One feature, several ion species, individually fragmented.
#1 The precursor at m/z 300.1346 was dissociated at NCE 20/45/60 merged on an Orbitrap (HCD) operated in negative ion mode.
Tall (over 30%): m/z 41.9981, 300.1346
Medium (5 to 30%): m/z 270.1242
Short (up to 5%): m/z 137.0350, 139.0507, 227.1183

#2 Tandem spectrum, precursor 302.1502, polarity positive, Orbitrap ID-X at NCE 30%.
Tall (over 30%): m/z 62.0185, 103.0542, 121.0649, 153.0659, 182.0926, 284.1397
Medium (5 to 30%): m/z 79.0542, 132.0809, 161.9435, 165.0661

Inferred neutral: 301.1419 from 300.1346 as [M-H]-, 301.1429 from 302.1502 as [M+H]+
formula: C16H19N3O3
fragments: from the [M+H]+ precursor, 284.1397 C16H18N3O2+; 182.0926 C8H12N3O2+; 153.0659 C7H9N2O2+; 121.0649 C8H9O+; 103.0542 C8H7+
smiles: O=c1cc(C2CCN(CC(O)c3ccccc3)C2)[nH]c(=O)[nH]1
